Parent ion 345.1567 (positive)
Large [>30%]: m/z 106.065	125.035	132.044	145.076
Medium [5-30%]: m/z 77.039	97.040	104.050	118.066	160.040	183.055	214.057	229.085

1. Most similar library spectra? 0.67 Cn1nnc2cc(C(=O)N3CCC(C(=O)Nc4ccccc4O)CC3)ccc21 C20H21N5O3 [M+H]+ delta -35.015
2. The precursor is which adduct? [M+H]+
3. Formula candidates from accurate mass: C11H26Cl2N6O2 (0.0 ppm), C17H20N4O4 (+2.8 ppm), C15H28ClF2O2P (+3.1 ppm), C14H24ClF3N2O2 (+4.6 ppm), C11H25ClN4O6 (+9.2 ppm); 62 CHNOPSFCl formulas within 10 ppm
4. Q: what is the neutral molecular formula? C17H20N4O4
5. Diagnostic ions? 77.039 = phenyl
6. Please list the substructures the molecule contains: amide, benzene ring, morpholine, imidazole
7. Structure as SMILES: Cc1ccc(NC(=O)c2c[nH]c(=O)n2C)cc1C(=O)N1CCOCC1
8. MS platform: Bruker timsTOF Pro 2
9. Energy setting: 60 eV
10. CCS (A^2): 180.9
